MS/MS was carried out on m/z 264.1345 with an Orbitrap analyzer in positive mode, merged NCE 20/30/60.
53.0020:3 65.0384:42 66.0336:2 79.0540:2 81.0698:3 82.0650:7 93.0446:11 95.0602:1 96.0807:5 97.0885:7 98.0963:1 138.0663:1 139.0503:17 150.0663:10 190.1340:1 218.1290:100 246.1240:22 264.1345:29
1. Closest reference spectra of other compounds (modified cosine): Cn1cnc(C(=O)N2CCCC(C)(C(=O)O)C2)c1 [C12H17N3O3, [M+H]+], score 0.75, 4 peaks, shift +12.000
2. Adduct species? [M+H]+
3. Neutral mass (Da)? 263.1270
4. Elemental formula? C13H17N3O3
5. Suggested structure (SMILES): Cc1ccc(C(=O)N2CCCC(C)(C(=O)O)C2)nn1
